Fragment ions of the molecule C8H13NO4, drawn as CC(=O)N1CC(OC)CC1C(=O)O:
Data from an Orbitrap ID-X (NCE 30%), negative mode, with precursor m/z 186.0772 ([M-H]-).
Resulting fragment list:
Weak | 66.034 [C4H4N-], 110.061 [C6H8NO-]
Medium | 92.050 [C6H6N-], 112.040 [C5H6NO2-]
Strong | 144.066 [C6H10NO3-]
